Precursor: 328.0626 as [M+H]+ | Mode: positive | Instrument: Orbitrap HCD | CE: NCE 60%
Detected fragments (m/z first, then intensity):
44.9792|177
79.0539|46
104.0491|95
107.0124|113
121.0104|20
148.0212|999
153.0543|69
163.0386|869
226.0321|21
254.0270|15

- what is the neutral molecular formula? C17H13NO4S
- Can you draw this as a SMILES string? c12cc(C(=O)OCc3nc4ccccc4s3)ccc1OCCO2
